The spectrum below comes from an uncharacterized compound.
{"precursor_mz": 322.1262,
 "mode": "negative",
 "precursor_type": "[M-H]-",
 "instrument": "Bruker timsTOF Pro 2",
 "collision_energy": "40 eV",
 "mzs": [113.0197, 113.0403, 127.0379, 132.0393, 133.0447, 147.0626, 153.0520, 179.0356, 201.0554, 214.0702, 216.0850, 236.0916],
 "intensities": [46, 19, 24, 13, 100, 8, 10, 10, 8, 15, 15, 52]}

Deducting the [M-H]- adduct from the precursor gives 322.1262 + 1.0073 = 323.1335 Da.
Tolerance 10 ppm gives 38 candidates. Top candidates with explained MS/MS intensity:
C17H19F2NO3 +0.5 ppm, 97%
C10H19F2N7OS -1.6 ppm, 97%
C11H20F2N5O2P +3.7 ppm, 97%
C10H16F3N7O2 +5.3 ppm, 97%
C13H15F2N7O +8.9 ppm, 92%
Tie-break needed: C17H19F2NO3 = C10H16F3N7O2 on fragment coverage. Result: C17H19F2NO3 (+0.5 ppm, RDBE 8).
Reading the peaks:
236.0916 C13H12F2NO-, loss of C4H6O2
153.0520 C9H7F2-, loss of C8H11NO3
133.0447 C9H6F-, loss of C8H12FNO3
127.0379 C7H5F2-, loss of C10H13NO3
113.0197 C6H3F2-, loss of C11H15NO3
Structural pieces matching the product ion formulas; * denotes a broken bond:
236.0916 *N(C(=O)C1CC1c1cccc(F)c1F)C1CC1
153.0520 *C1CC1c1cccc(F)c1F
127.0379 *C(*)c1cccc(F)c1F
113.0197 *c1cccc(F)c1F
Structure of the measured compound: 3-{N-cyclopropyl-1-[2-(2,3-difluorophenyl)cyclopropyl]formamido}-2-methylpropanoic acid, C17H19F2NO3, CC(CN(C(=O)C1CC1c1cccc(F)c1F)C1CC1)C(=O)O.
